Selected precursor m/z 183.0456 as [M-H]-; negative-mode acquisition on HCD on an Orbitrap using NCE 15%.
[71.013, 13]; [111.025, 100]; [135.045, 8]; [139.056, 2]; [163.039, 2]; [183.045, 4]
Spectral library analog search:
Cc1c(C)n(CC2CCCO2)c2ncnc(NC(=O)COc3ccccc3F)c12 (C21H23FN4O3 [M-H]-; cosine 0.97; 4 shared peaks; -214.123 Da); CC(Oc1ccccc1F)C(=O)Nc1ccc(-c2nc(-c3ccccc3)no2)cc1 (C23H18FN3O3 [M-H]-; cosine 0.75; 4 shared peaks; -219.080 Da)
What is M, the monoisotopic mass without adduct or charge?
184.0536
Formula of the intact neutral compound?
C9H9FO3
RDBE:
5
Structure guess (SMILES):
CC(Oc1ccccc1F)C(=O)O
Record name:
2-(2-fluorophenoxy)propanoic acid
